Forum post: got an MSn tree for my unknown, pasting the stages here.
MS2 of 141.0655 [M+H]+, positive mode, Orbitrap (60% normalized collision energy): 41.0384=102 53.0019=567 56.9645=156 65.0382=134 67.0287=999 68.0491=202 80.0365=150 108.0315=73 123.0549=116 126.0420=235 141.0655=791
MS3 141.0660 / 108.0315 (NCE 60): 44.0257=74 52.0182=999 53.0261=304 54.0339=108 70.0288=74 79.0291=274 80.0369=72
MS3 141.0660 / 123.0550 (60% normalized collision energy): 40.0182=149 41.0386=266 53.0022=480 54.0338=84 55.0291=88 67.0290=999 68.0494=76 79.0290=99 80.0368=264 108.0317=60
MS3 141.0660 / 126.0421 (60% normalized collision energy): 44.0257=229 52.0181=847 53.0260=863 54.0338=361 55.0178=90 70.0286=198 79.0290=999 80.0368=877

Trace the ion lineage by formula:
C6H9N2O2+, minus CH5O gives C5H4N2O+
C6H9N2O2+, minus H2O gives C6H7N2O+
C6H9N2O2+, minus CH3 gives C5H6N2O2+
Q: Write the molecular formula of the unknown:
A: C6H8N2O2
Q: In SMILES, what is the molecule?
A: CCc1cc(C(=O)O)n[nH]1
Q: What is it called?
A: 5-ethyl-1H-pyrazole-3-carboxylic Acid
